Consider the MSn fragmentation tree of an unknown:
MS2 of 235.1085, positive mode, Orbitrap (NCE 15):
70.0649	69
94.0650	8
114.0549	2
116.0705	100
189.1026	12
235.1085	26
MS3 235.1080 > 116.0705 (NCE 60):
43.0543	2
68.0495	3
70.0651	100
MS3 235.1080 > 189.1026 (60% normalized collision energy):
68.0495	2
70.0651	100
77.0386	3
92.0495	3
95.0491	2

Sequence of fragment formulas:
C12H15N2O3+ -(C7H5NO)-> C5H10NO2+
C12H15N2O3+ -(CH2O2)-> C11H13N2O+
- Which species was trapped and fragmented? [M+H]+
- Neutral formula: C12H14N2O3
- Molecular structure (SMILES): O=C(O)C1CCCN1C(=O)Nc1ccccc1
- Can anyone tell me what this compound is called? 1-(Phenylcarbamoyl)proline
